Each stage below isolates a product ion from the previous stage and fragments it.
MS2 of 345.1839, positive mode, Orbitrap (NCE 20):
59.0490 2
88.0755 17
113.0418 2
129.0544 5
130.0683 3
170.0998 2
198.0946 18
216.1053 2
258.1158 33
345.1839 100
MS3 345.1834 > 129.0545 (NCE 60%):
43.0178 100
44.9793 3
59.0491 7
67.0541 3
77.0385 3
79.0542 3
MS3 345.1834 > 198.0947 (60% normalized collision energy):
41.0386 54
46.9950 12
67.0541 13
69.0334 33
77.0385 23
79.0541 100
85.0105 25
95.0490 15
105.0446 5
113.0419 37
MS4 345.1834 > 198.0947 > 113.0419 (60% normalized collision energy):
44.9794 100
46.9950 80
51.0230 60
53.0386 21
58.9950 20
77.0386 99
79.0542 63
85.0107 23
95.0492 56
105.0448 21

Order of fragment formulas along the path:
C16H29N2O4S+ -(C10H20N2OS)-> C6H9O3+
C16H29N2O4S+ -(C6H13NO3)-> C10H16NOS+ -(C4H7NO)-> C6H9S+
Question: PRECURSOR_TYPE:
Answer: [M+H]+
Question: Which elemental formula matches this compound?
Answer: C16H28N2O4S
Question: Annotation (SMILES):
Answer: C(C)(C)(OC(C)=O)C(=O)NCC1(N2CCOCC2)CCSCC1
